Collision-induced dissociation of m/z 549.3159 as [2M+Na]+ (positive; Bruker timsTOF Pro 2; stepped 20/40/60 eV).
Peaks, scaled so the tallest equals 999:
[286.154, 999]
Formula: C14H21N3O2
